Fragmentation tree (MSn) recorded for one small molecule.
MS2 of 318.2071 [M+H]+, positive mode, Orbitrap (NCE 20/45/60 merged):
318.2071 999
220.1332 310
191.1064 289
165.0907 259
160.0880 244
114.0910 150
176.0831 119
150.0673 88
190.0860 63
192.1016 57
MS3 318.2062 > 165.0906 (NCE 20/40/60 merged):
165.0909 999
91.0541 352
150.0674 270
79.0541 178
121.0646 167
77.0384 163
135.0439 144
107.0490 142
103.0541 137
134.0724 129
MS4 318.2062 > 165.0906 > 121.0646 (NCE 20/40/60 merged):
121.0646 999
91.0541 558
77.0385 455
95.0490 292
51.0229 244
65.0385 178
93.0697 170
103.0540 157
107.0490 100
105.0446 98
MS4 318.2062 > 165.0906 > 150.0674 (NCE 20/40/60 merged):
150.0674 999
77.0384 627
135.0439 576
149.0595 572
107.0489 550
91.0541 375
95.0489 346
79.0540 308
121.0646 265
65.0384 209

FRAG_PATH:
C19H28NO3+ -(C9H15NO)-> C10H13O2+ -(C2H4O)-> C8H9O+
C19H28NO3+ -(C9H15NO)-> C10H13O2+ -(CH3)-> C9H10O2+
Q: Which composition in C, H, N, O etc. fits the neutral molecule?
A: C19H27NO3
Q: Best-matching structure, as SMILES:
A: CCCCC1CN2CCc3cc(OC)c(OC)cc3C2CC1=O
